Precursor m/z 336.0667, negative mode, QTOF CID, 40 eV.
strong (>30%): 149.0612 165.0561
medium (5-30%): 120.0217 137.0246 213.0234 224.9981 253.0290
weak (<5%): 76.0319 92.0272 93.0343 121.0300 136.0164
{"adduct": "[M-H]-", "formula": "C14H15N3O5S", "name": "ethyl 4-[(5-cyclopropyl-1,2,4-oxadiazol-3-yl)sulfamoyl]benzoate", "smiles": "CCOC(=O)c1ccc(S(=O)(=O)Nc2noc(C3CC3)n2)cc1"}
